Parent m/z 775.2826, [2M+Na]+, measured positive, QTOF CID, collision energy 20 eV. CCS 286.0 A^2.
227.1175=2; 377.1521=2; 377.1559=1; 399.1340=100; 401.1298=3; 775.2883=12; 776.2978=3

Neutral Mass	376.1457
Formula	C19H24N2O4S
